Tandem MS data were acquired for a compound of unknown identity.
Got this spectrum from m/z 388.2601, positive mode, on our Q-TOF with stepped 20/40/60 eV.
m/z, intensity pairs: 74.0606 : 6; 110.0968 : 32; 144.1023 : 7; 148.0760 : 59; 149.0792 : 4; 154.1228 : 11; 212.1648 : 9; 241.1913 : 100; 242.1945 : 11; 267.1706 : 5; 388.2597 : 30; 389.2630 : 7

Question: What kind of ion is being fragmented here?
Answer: [M+H]+
Question: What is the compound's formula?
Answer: C22H33N3O3
Question: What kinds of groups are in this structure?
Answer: amide; piperidine
Question: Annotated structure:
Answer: CC(C)C(=O)NC1CCOC2(CCN(C(=O)c3cc4c([nH]3)CCCC4)CC2)C1
Question: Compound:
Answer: 2-methyl-N-[9-(4,5,6,7-tetrahydro-1H-indole-2-carbonyl)-1-oxa-9-azaspiro[5.5]undecan-4-yl]propanamide
